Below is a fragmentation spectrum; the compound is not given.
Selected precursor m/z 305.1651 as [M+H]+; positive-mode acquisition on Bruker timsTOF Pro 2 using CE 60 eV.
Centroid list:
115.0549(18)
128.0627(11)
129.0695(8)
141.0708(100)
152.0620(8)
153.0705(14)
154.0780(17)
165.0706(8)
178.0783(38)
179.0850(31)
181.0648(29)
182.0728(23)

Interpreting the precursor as [M+H]+ gives M = 305.1651 - 1.0073, i.e. 304.1578 Da.
Only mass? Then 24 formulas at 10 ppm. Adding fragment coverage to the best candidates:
C20H20N2O +0.9 ppm, 100%
C10H18F2N8O +2.2 ppm, 82%
C13H17FN8 +5.9 ppm, 100%
Equal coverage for C20H20N2O and C13H17FN8 in the MS/MS; the formula we report is C20H20N2O (+0.9 ppm, RDBE 12).
Reading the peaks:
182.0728 C13H10O+, loss of C7H11N2
181.0648 C13H9O+, loss of C7H12N2
179.0850 C14H11+, loss of C6H10N2O
178.0783 C14H10+, loss of C6H11N2O
141.0708 C11H9+, loss of C9H12N2O
Annotated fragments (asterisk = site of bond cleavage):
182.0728 *CCCOc1c(*)ccc2ccccc12
181.0648 *CCCOc1c(*)ccc2ccccc12
Identified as N-[(pyridin-4-yl)methyl]-2H,3H,4H,5H-naphtho[1,2-b]oxepin-5-amine (C20H20N2O); SMILES: c12ccc3ccccc3c1OCCCC2NCc1ccncc1
This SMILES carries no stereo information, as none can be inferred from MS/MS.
